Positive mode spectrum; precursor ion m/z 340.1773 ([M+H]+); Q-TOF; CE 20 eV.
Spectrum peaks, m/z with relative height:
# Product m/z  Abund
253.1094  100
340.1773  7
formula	C18H21N5O2
smiles	Cc1noc2ncnc(NCC(c3ccccc3)N3CCOCC3)c12
